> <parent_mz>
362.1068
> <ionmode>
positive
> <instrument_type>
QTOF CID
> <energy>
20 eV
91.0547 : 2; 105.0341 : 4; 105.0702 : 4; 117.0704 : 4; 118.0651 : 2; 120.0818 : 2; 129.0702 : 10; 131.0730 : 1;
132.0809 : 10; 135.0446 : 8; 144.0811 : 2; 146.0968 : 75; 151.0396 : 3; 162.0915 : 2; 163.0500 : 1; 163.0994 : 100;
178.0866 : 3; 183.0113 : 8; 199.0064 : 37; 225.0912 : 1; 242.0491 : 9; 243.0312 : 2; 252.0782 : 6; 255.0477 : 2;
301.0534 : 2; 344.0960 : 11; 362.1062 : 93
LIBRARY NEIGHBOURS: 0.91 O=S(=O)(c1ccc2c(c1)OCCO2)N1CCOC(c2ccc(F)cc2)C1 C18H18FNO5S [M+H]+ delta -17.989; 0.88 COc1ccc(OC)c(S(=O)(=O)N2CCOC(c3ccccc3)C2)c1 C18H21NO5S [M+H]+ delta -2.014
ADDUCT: [M+H]+
CANDIDATE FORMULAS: C18H17ClFN3O2 (+0.5 ppm), C18H19NO5S (+3.1 ppm), C12H24FNO6S2 (-9.4 ppm), C16H19N5OS2 (-9.9 ppm); 95 CHNOPSFCl formulas within 10 ppm
FORMULA: C18H19NO5S
SMILES: O=S(=O)(c1ccc2c(c1)OCCO2)N1CCOC(c2ccccc2)C1
